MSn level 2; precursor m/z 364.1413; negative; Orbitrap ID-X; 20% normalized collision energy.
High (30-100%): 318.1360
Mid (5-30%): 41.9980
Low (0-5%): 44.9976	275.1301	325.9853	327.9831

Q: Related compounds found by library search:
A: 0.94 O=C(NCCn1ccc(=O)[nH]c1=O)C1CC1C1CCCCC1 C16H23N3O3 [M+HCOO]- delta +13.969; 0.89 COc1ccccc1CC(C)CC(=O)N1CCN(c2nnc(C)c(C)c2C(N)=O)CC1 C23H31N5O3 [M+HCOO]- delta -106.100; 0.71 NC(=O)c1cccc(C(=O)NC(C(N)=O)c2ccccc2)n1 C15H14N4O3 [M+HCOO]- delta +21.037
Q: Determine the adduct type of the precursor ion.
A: [M+HCOO]-
Q: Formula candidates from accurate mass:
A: C18H17N5O (-0.7 ppm), C8H23F2N7S2 (+2.1 ppm), C17H21NO5 (+3.5 ppm), C15H23F2NO2S (+4.2 ppm); 17 CHNOPSFCl formulas within 5 ppm
Q: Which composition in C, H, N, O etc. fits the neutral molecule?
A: C18H17N5O
Q: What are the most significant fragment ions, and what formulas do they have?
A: 318.1360 C18H16N5O-, 41.9980 CNO-
Q: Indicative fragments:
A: 41.9980 = cyanate
Q: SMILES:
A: c1(C)nc2ccccc2n1Cc1nc2ccccc2n1CC(N)=O
